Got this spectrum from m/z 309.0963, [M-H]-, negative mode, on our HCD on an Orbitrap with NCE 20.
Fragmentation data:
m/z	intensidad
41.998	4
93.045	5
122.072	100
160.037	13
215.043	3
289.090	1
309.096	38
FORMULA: C14H13F3N4O
SMILES: c1cccc(NC(=O)N2CCc3nc[nH]c3C2)c1C(F)(F)F
NAME: N-[2-(TRIFLUOROMETHYL)PHENYL]-1H,4H,5H,6H,7H-IMIDAZO[4,5-C]PYRIDINE-5-CARBOXAMIDE
